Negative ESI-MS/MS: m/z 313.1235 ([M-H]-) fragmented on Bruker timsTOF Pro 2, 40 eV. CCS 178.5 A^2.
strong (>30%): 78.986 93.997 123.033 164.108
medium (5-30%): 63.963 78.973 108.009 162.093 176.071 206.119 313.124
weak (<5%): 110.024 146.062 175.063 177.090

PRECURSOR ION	C14H21N2O4S-
FORMULA	C14H22N2O4S
RDBE	5
GROUPS	amide; sulfonamide; furan
SMILES	CC1(C)CN(C(=O)c2ccc(CNS(C)(=O)=O)o2)C1(C)C
